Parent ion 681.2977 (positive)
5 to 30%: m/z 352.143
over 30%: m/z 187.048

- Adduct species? [2M+Na]+
- Suggest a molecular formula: C18H20FN3O2
- Annotated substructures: urea, benzene ring, pyridine, aryl fluoride
- Compound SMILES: Cc1ccn(C)c(=O)c1NC(=O)N1CCc2cccc(F)c2C1C
- Instrument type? Bruker timsTOF Pro 2
- Which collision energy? 60 eV
- Collision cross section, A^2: 243.9
